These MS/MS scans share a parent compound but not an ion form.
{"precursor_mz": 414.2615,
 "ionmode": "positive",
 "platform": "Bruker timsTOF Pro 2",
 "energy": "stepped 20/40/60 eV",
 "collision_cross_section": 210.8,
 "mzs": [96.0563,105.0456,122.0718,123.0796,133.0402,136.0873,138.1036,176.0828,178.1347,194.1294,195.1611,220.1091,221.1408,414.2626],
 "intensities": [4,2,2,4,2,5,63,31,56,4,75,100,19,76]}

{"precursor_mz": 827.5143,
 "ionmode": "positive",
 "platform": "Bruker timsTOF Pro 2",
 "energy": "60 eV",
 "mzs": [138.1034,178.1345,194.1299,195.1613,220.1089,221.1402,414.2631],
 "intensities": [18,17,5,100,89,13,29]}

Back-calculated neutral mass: 413.2542 from 414.2615 as [M+H]+; 413.2535 from 827.5143 as [2M+H]+.
1. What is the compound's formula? C21H31N7O2
2. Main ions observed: from the [M+H]+ precursor, 220.1091 C11H14N3O2+, 195.1611 C10H19N4+, 178.1347 C10H16N3+, 176.0828 C9H10N3O+, 138.1036 C7H12N3+
3. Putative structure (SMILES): O=C(Nc1ccc(N2CCOCC2)nc1C)NC(CC)c1nnc2n1CCCCC2
